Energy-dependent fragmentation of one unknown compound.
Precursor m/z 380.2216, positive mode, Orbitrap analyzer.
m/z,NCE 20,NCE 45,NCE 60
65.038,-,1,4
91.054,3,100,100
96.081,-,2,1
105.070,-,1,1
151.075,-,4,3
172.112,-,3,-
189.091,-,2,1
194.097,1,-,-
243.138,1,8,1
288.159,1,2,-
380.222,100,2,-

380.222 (C24H30NO3+) rules the low-energy spectrum, and 91.054 (C7H7+) rules the high-energy one.
1. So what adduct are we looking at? [M+H]+
2. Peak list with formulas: 91.054 C7H7+
3. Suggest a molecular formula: C24H29NO3
4. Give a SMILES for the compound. COc1cc2c(cc1OC)C(=O)C(CC1CCN(Cc3ccccc3)CC1)C2
5. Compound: donepezil
